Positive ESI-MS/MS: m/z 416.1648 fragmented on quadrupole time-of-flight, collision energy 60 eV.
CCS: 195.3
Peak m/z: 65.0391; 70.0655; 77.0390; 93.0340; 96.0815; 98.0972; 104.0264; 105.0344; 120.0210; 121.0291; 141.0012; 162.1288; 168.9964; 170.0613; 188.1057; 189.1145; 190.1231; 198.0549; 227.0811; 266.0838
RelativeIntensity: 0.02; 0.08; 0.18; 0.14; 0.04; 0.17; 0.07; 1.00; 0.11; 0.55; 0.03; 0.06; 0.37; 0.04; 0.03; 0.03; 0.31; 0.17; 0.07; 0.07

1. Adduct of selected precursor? [M+H]+
2. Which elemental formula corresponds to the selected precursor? C21H26N3O4S+
3. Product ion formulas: 266.0838 C13H16NO3S+; 168.9964 C7H5O3S+; 105.0344 C7H5O+; 98.0972 C6H12N+; 96.0815 C6H10N+; 77.0390 C6H5+; 70.0655 C4H8N+
4. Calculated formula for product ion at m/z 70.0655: C4H8N+
5. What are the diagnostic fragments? 105.0344 = benzoyl; 77.0390 = phenyl
6. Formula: C21H25N3O4S
7. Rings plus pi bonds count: 11
8. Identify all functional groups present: amide, sulfonamide, benzene ring
9. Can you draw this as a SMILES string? CNC(=O)c1ccc(NC(=O)c2cccc(S(=O)(=O)N3CCCCCC3)c2)cc1
